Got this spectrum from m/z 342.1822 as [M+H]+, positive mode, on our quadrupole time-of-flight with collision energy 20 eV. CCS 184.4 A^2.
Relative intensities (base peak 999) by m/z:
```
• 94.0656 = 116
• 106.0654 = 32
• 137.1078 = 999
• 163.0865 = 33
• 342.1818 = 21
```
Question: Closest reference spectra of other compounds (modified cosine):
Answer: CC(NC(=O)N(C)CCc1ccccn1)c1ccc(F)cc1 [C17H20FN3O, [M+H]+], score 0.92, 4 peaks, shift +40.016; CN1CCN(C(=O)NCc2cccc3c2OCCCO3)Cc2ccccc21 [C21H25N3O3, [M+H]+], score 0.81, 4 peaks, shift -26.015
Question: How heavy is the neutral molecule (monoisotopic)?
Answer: 341.1739
Question: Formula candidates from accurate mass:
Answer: C14H26F3N3OS (+0.2 ppm), C12H23N9OS (+0.9 ppm), C17H28NO4P (-2.0 ppm), C19H23N3O3 (+2.9 ppm), C15H27F3NO2P (+5.2 ppm); 41 CHNOPSFCl formulas within 10 ppm
Question: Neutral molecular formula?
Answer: C19H23N3O3
Question: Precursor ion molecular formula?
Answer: C19H24N3O3+
Question: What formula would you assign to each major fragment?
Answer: 163.0865 C9H11N2O+, 137.1078 C8H13N2+, 94.0656 C6H8N+
Question: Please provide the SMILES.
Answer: COc1cccc2c1OCC(NC(=O)N(C)CCc1ccccn1)C2
